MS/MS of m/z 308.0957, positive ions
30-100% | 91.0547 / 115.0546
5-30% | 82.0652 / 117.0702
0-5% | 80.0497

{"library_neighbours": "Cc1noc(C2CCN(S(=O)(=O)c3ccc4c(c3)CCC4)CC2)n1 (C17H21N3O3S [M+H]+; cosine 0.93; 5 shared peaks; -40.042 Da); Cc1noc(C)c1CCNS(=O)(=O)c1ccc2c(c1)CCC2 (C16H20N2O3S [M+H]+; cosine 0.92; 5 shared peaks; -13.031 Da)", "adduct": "[M+H]+", "neutral_mass": "307.0878", "formula": "C15H17NO4S", "fragments": "117.0702 C9H9+; 115.0546 C9H7+; 91.0547 C7H7+", "name": "(2S)-2-(2,3-dihydro-1H-indene-5-sulfonamido)hex-5-ynoic acid", "smiles": "C#CCCC(NS(=O)(=O)c1ccc2c(c1)CCC2)C(=O)O", "instrument": "Bruker timsTOF Pro 2", "collision_energy": "60 eV", "ccs": "165.8"}
